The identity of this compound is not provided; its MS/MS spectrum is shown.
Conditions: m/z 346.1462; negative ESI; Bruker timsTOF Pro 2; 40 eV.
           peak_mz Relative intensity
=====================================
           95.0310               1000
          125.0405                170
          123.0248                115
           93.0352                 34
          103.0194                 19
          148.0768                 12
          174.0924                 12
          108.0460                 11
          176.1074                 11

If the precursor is [M-H]-, then M = 346.1462 + 1.0073 = 347.1535 Da.
Note: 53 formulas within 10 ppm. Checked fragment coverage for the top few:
C19H22FNO4 +0.5 ppm, 100%
C16H23F2NO5 -2.7 ppm, 100%
C20H18FN5 -3.3 ppm, 100%
C12H19F2N7O3 +5.0 ppm, 100%
The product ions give C19H22FNO4 and C20H18FN5 the same support; formula: C19H22FNO4 (+0.5 ppm, RDBE 9).
Main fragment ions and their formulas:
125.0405 C7H6FO-, loss of C12H15NO3
123.0248 C7H4FO-, loss of C12H17NO3
95.0310 C6H4F-, loss of C13H17NO4
Structure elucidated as C(=O)(N1CCC(OCc2ccc(F)cc2)CC1)C12CC(C(=O)O)(C1)C2; its formula is C19H22FNO4.
